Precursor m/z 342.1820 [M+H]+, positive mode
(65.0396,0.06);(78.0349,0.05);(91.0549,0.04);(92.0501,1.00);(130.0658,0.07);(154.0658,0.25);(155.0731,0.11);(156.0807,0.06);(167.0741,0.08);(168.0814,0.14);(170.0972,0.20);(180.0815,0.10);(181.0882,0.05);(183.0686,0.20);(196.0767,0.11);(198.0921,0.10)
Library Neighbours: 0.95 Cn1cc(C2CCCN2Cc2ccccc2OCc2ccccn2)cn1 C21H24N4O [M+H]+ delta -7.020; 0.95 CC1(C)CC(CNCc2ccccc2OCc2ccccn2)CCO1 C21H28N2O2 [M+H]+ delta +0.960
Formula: C19H23N3O3
Groups: amide, methoxy, tertiary amine, benzene ring, pyridine, pyrrolidine
Smiles: COC1CC(C(N)=O)N(Cc2ccccc2OCc2ccccn2)C1
Instrument: Bruker timsTOF Pro 2
Collision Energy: 60 eV
Ccs: 171.5
